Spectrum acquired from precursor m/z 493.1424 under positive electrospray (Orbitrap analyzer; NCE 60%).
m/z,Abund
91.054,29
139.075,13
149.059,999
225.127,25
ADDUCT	[M+H]+
NEUTRAL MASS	492.1355
FORMULA	C26H24N2O6S
DIAGNOSTIC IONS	91.054 = benzyl/tropylium
SMILES	c1cc(OC)c(C)cc1C(O)=C1C(=O)C(=O)N(c2nc(C)c(C(=O)OC)s2)C1c1ccc(C)cc1
